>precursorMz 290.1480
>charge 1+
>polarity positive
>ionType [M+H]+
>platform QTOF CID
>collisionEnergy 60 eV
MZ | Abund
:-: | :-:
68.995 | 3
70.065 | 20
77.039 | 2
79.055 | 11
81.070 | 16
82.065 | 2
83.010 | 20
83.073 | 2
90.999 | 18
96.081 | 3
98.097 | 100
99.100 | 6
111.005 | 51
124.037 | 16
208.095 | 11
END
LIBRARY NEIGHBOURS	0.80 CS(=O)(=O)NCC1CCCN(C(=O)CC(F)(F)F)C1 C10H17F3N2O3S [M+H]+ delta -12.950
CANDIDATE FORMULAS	C13H18F3N3O (+1.8 ppm), C10H19F4N3O2 (-2.1 ppm), C11H23F3NO2P (-3.9 ppm), C10H19N5O5 (+7.3 ppm), C7H21ClFN7O2 (-7.6 ppm); 20 CHNOPSFCl formulas within 10 ppm
FORMULA	C13H18F3N3O
SMILES	Cc1cnn(CC2CCCCN2C(=O)CC(F)(F)F)c1
NAME	3,3,3-trifluoro-1-{2-[(4-methyl-1H-pyrazol-1-yl)methyl]piperidin-1-yl}propan-1-one
